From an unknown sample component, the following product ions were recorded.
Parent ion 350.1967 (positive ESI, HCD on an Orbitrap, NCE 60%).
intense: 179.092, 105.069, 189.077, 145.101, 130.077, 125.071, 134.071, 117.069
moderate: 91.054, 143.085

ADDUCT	[M+H]+
FRAGMENTS	189.077 C9H9N4O+, 145.101 C11H13+, 130.077 C10H10+, 117.069 C9H9+, 105.069 C8H9+
DIAGNOSTIC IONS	91.054 = benzyl/tropylium
FORMULA	C20H23N5O
SMILES	Cc1cc(C)n2nc(CC(=O)N3CCCC3c3ccccc3C)nc2n1
